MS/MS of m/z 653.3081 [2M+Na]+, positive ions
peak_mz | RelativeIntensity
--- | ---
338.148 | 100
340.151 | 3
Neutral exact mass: 315.1583. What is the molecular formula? C17H21N3O3. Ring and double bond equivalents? 9. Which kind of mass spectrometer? Bruker timsTOF Pro 2. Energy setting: stepped 20/40/60 eV. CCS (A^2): 241.2.
